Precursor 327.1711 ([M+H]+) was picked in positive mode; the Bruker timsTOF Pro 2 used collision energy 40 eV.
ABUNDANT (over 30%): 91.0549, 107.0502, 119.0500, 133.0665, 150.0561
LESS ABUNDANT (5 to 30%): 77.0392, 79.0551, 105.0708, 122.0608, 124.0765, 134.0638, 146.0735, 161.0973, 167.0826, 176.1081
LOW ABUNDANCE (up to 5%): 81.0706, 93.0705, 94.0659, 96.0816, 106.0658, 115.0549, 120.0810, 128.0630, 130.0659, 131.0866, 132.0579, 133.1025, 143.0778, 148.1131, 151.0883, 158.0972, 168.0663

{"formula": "C19H22N2O3", "smiles": "O=C(NCc1ccccc1OCC1CC1)c1noc2c1CCCC2"}
